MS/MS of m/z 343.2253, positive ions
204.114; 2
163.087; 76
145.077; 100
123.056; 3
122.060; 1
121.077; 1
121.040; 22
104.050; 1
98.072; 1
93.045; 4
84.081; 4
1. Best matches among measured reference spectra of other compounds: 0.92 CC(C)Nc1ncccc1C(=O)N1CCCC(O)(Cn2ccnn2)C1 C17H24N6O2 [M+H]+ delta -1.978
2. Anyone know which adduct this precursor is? [M+H]+
3. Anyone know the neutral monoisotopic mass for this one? 342.2168
4. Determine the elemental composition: C18H26N6O
5. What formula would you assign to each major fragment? 163.087 C9H11N2O+, 145.077 C9H9N2+, 121.040 C6H5N2O+, 93.045 C5H5N2+, 84.081 C5H10N+
6. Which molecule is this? 3-[3-(3,5-dimethyl-1H-1,2,4-triazol-1-yl)piperidine-1-carbonyl]-N-(propan-2-yl)pyridin-2-amine
7. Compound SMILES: Cc1nc(C)n(C2CCCN(C(=O)c3cccnc3NC(C)C)C2)n1
8. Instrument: Bruker timsTOF Pro 2
9. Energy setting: 40 eV
10. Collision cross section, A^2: 183.4
